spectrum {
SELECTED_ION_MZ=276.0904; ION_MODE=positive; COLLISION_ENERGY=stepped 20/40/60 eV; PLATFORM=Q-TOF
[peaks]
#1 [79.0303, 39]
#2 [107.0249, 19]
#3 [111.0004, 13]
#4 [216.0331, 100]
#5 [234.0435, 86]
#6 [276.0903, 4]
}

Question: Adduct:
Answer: [M+H]+
Question: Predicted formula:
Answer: C14H14ClN3O
Question: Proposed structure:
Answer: n1ccnc(C(=O)N(c2ccc(Cl)cc2)C(C)C)c1
